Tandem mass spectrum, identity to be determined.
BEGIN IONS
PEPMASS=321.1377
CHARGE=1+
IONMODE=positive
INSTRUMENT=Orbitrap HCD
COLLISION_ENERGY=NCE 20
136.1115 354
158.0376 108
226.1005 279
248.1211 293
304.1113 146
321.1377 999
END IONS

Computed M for [M+H]+: 321.1377 - 1.0073 = 320.1304
Formula: C15H20N4O2S, -0.9 ppm, RDBE 8 (one of 23 candidates at 5 ppm).
Fragment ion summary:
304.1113 C15H18N3O2S+, loss of ammonia (H3N)
248.1211 C13H18N3S+, loss of C2H3NO2
226.1005 C10H16N3OS+, loss of C5H5NO
158.0376 C5H8N3OS+, loss of C10H13NO
136.1115 C9H14N+, loss of C6H7N3O2S
Observed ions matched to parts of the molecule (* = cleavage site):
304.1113 *C(=O)Cc1csc(NC(=O)C(CC(C)C)n2cccc2)n1
158.0376 *Nc1nc(CC(N)=O)cs1
136.1115 *C(CC(C)C)n1cccc1
Final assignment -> N-[4-(2-amino-2-oxoethyl)-1,3-thiazol-2-yl]-4-methyl-2-(1H-pyrrol-1-yl)pentanamide, C15H20N4O2S, CC(C)CC(C(=O)Nc1nc(CC(N)=O)cs1)n1cccc1
